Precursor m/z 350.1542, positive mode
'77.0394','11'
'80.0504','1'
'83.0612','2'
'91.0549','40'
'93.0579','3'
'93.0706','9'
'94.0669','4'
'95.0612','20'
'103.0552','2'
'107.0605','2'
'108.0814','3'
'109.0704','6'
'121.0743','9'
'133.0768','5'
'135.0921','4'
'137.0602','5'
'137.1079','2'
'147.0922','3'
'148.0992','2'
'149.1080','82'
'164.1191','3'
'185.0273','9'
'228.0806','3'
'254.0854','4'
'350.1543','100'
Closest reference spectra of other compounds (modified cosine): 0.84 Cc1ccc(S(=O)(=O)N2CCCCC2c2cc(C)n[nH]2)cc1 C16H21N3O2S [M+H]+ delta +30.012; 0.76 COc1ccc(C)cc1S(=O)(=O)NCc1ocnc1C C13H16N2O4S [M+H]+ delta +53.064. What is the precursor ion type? [M+H]+. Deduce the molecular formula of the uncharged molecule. C17H23N3O3S. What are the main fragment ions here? 185.0273 C8H9O3S+; 149.1080 C9H13N2+; 133.0768 C8H9N2+; 121.0743 C7H9N2+; 95.0612 C5H7N2+; 93.0706 C7H9+; 91.0549 C7H7+; 77.0394 C6H5+. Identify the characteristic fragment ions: 77.0394 = phenyl. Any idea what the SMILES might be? COc1ccc(C)cc1S(=O)(=O)N1CCCCC1c1cc(C)n[nH]1. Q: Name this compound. 1-(2-methoxy-5-methylbenzenesulfonyl)-2-(3-methyl-1H-pyrazol-5-yl)piperidine. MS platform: Bruker timsTOF Pro 2. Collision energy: 20/40/60 eV combined. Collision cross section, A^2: 182.4.
